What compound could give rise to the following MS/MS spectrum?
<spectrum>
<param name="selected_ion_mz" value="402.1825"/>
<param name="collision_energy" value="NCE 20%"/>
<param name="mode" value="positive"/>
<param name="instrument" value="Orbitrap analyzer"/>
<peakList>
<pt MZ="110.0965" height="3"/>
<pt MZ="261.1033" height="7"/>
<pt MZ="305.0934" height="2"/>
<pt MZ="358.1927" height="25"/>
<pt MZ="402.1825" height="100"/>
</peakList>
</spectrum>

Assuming [M+H]+, what neutral mass results? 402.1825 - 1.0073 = 401.1752 Da.
Mass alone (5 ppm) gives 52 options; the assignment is C21H24FN3O4, error +0.3 ppm, RDBE 11.
Can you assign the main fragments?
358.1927 C20H25FN3O2+, loss of carbon dioxide (CO2)
261.1033 C14H14FN2O2+, loss of C7H11NO2
110.0965 C7H12N+, loss of C14H13FN2O4
Candidate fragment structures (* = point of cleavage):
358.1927 *c1cn(C2CC2)c2c(OC)c(N3CC4CCCNC4C3)c(F)cc2c1=O
110.0965 *CC1CCCNC1C*
Top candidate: Moxifloxacin, C21H24FN3O4, SMILES COc1c(N2CC3CCCNC3C2)c(F)cc2c(=O)c(C(=O)O)cn(C3CC3)c12
